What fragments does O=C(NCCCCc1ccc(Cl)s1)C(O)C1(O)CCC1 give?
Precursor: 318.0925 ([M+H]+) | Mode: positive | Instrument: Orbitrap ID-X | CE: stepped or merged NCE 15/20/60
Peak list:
STRONG [> 30 %] at m/z 55.0542 [C4H7+]	70.0651 [C4H8N+]	130.9716 [C5H4ClS+]	137.0420 [C8H9S+]	180.0480 [C9H10NOS+]	180.1021 [C10H14NO2+].
MEDIUM [5–30 %] at m/z 136.0757 [C8H10NO+]	264.1057 [C14H18NO2S+].
